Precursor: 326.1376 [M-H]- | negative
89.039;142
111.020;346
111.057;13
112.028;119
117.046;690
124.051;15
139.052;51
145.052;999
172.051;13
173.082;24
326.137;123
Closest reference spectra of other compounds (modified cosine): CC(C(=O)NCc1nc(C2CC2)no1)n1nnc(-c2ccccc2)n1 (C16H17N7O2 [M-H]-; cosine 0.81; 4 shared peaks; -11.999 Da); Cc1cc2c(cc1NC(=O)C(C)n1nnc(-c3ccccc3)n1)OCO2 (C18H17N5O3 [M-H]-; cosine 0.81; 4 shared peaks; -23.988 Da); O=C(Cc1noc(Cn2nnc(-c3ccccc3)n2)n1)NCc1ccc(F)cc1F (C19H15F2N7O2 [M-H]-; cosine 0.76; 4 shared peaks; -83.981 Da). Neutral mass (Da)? 327.1444. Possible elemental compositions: C15H17N7O2 (+1.5 ppm), C14H21N3O6 (+5.6 ppm), C17H26ClNOS (+7.7 ppm), C8H22FN9S2 (+7.7 ppm), C14H24F3NO2S (-9.5 ppm); 42 CHNOPSFCl formulas within 10 ppm. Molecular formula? C15H17N7O2. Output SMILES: Cc1noc(C(C)NC(=O)C(C)n2nnc(-c3ccccc3)n2)n1. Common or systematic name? N-[1-(3-methyl-1,2,4-oxadiazol-5-yl)ethyl]-2-(5-phenyl-2H-1,2,3,4-tetrazol-2-yl)propanamide. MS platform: Bruker timsTOF Pro 2. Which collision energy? stepped 20/40/60 eV. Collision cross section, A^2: 184.0.
